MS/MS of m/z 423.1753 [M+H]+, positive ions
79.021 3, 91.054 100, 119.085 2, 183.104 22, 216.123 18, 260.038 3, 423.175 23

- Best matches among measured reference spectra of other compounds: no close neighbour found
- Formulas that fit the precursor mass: C17H32ClN4O2PS (+1.9 ppm), C16H31ClN6OS2 (-2.1 ppm), C13H31FN4O6S2 (+2.6 ppm), C13H26N8O6S (-3.7 ppm), C24H26N2O3S (+3.8 ppm); 88 CHNOPSFCl formulas within 5 ppm
- Provide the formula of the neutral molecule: C24H26N2O3S
- Label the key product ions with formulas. 91.054 C7H7+
- Any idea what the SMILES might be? CCCCN(Cc1ccccc1)C(=O)c1ccc(S(=O)(=O)Nc2ccccc2)cc1
- MS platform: Orbitrap ID-X
- Which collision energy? NCE 20%
